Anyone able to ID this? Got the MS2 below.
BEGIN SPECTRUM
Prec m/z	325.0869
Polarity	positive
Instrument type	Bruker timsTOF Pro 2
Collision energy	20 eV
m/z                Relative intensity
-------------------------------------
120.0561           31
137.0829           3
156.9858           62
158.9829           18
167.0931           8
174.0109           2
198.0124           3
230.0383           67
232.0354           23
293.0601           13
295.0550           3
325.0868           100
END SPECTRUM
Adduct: [M+H]+
Neutral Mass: 324.0789
Precursor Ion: C14H15ClFN4O2+
Fragments: 230.0383 C10H10ClFNO2+, 156.9858 C7H3ClFO+, 120.0561 C6H6N3+
Formula: C14H14ClFN4O2
Groups: amide; methoxy; benzene ring; pyrrolidine; aryl fluoride; aryl chloride
Smiles: COC1CC(c2ncn[nH]2)N(C(=O)c2ccc(F)c(Cl)c2)C1
